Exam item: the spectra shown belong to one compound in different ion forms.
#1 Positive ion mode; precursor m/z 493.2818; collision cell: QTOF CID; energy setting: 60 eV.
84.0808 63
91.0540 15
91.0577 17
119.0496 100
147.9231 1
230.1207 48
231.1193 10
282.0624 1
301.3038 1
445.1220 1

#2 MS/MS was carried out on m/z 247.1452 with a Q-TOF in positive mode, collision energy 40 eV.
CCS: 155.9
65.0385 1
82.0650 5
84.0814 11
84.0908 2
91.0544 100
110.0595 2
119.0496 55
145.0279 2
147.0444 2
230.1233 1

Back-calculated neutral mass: 246.1373 from 493.2818 as [2M+H]+, 246.1379 from 247.1452 as [M+H]+.
formula	C14H18N2O2
fragments	from the [M+H]+ precursor, 119.0496 C8H7O+, 91.0544 C7H7+, 84.0814 C5H10N+, 82.0650 C5H8N+
smiles	NC1CCN(C(=O)C2Cc3ccccc3O2)CC1
